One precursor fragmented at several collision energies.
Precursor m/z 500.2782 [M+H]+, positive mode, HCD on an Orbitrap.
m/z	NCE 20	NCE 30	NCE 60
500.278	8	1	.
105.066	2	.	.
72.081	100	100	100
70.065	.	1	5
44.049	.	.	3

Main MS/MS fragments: 72.081 C4H10N+. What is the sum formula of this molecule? C28H33N7O2. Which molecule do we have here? osimertinib. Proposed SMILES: C=CC(=O)Nc1cc(Nc2nccc(-c3cn(C)c4ccccc34)n2)c(OC)cc1N(C)CCN(C)C.
